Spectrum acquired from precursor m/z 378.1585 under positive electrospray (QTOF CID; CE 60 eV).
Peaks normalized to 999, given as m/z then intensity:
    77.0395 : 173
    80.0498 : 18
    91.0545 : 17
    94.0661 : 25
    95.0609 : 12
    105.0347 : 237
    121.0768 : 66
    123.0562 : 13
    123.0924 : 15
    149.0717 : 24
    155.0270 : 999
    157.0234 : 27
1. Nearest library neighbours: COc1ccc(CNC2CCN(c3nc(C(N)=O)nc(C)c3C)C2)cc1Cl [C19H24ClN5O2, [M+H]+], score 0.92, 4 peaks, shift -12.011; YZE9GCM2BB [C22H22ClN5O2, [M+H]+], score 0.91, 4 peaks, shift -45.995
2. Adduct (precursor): [M+H]+
3. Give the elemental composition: C19H24ClN3O3
4. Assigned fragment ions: 155.0270 C8H8ClO+; 121.0768 C7H9N2+; 105.0347 C7H5O+; 77.0395 C6H5+
5. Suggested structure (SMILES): COc1ccc(CN(C)C(=O)c2c3c(nn2C)C(C)OC(C)C3)cc1Cl
